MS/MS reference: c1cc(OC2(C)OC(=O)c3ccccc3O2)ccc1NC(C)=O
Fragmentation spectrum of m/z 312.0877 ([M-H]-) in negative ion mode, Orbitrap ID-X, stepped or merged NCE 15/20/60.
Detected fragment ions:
below 5%:
312.0875, 150.0557
5-30%:
270.0765, 107.0372
above 30% of base peak:
192.0662, 134.0243, 149.0478
